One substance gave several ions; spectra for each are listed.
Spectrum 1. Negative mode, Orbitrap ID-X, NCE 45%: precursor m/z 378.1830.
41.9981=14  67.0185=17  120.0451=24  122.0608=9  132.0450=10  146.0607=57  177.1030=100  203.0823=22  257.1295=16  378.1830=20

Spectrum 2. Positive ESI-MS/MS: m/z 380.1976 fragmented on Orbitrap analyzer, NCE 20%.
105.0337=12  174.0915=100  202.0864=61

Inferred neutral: 379.1903 from 378.1830 as [M-H]-; 379.1903 from 380.1976 as [M+H]+
formula	C22H25N3O3
fragments	from the [M+H]+ precursor, 202.0864 C12H12NO2+; 174.0915 C11H12NO+; 105.0337 C7H5O+
smiles	C(C(=O)N(C)C)c1ccc(NC(=O)C2CCCN2C(=O)c2ccccc2)cc1
